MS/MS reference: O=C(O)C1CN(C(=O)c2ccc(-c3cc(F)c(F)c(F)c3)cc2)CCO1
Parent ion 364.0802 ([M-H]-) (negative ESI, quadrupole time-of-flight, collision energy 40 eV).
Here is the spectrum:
| m/e | Rel. Int. |
| ---: | ---: |
| 207.0423 | 999 |
| 251.0317 | 46 |
| 264.0644 | 24 |
| 274.0694 | 23 |
| 276.0636 | 428 |
| 292.0577 | 25 |
| 294.0740 | 180 |
CCS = 186.3
